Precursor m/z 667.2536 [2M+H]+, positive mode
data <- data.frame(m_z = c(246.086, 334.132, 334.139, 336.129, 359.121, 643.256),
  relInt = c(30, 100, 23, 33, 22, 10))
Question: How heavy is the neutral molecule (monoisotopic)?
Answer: 333.1244
Question: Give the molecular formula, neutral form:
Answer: C17H20ClN3O2
Question: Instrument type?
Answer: Bruker timsTOF Pro 2
Question: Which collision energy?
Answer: 20 eV
Question: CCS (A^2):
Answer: 232.6
